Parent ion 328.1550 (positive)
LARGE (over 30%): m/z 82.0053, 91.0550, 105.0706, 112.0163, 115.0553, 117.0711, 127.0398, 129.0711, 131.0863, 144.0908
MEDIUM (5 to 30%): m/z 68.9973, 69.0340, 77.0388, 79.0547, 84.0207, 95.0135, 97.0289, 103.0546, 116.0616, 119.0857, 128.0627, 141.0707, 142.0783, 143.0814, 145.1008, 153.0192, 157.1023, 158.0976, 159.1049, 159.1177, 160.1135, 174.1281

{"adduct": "[M+H]+", "formula": "C19H21NO4", "name": "5-methoxy-2-[3-methyl-3-(4-methylphenyl)pyrrolidine-1-carbonyl]-4H-pyran-4-one", "smiles": "c1c(C(=O)N2CCC(C)(c3ccc(C)cc3)C2)occ(OC)c1=O", "instrument": "Bruker timsTOF Pro 2", "collision_energy": "60 eV", "ccs": "182.8"}
